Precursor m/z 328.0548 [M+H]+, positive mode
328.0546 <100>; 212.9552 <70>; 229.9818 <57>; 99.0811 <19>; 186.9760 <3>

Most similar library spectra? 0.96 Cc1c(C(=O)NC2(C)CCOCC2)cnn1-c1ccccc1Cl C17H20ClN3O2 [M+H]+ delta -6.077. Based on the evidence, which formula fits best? C14H18BrNO3. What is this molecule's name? 2-bromo-5-methoxy-N-(3-methyloxan-3-yl)benzamide. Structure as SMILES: C1CCC(C)(NC(=O)c2cc(OC)ccc2Br)CO1. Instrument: Bruker timsTOF Pro 2. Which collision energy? 20 eV. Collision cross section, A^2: 162.0.
